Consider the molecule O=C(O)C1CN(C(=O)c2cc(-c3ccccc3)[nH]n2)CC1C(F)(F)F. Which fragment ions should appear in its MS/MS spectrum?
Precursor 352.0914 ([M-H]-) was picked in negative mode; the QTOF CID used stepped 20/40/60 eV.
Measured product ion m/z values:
143.0612 (279) 145.0407 (63) 168.0566 (153) 186.0675 (699) 248.0830 (225) 268.0894 (499) 288.0951 (326) 292.0725 (74) 308.1015 (143) 332.0850 (119) 352.0912 (999)
CCS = 176.7
